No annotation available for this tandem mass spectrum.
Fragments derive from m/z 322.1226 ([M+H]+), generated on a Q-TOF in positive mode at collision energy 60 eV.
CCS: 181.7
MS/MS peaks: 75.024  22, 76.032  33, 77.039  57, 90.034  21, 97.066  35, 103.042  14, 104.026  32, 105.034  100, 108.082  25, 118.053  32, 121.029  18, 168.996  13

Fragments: 118.053 C7H6N2+; 77.039 C6H5+; 76.032 C6H4+; 75.024 C6H3+
Diagnostic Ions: 77.039 = phenyl
Formula: C15H19N3O3S
Groups: sulfonamide; benzene ring
Name: 3-[5-(2,2-dimethylcyclopropyl)-1,3,4-oxadiazol-2-yl]-N,N-dimethylbenzene-1-sulfonamide
Smiles: CN(C)S(=O)(=O)c1cccc(-c2nnc(C3CC3(C)C)o2)c1
